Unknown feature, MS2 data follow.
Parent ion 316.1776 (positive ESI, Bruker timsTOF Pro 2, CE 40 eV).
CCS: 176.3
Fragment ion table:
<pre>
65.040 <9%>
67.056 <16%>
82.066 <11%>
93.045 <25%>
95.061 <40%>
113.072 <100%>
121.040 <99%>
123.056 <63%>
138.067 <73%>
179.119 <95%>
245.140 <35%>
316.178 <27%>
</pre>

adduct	[M+H]+
neutral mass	315.1695
precursor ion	C16H22N5O2+
fragments	179.119 C10H15N2O+, 138.067 C6H8N3O+, 123.056 C6H7N2O+, 121.040 C6H5N2O+, 113.072 C5H9N2O+, 95.061 C5H7N2+, 93.045 C5H5N2+, 67.056 C5H7+
formula	C16H21N5O2
groups	amide
smiles	Cc1nnccc1C(=O)NC1CCC(Cc2nnc(CC)o2)C1
